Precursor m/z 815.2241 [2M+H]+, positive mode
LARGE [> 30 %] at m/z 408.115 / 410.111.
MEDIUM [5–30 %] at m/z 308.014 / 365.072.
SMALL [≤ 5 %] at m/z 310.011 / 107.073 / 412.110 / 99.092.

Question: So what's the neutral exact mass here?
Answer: 407.1070
Question: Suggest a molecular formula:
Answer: C19H22ClN3O3S
Question: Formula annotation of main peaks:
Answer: 408.115 C19H23ClN3O3S+; 365.072 C17H18ClN2O3S+; 107.073 C7H9N+
Question: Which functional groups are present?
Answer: amide, tertiary amine, aniline nitrogen, sulfonamide, benzene ring, piperazine, aryl chloride
Question: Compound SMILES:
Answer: CN1CCN(C(=O)c2cc(S(=O)(=O)N(C)c3ccccc3)ccc2Cl)CC1
Question: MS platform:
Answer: Bruker timsTOF Pro 2
Question: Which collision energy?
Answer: stepped 20/40/60 eV
Question: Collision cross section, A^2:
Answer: 273.7
